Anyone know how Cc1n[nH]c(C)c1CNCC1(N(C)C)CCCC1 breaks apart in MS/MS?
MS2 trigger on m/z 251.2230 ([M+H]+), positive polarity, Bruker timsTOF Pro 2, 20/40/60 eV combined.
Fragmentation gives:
{68.050, 0.05} <C4H6N+>
{81.070, 0.05} <C6H9+>
{98.097, 0.11} <C6H12N+>
{109.076, 1.00} <C6H9N2+>
{126.128, 0.26} <C8H16N+>
{143.155, 0.30} <C8H19N2+>
{206.166, 0.02} <C12H20N3+>
{251.223, 0.03} <C14H27N4+>
Ion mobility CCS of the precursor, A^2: 157.5
